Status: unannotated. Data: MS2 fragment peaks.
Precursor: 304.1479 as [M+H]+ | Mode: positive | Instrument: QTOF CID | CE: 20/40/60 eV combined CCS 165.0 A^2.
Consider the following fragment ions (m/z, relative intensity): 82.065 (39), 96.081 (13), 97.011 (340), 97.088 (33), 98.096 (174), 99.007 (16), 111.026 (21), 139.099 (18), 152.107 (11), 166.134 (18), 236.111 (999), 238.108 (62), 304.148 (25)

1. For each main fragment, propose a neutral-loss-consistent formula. 236.111 C13H18NOS+, 98.096 C6H12N+, 97.088 C6H11N+, 97.011 C5H5S+, 82.065 C5H8N+
2. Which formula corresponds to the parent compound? C16H21N3OS
3. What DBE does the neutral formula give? 8
4. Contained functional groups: amide; piperidine; thiophene; pyrazole
5. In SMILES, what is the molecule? O=C(CCc1ccsc1)N1CCCCC1Cn1cccn1
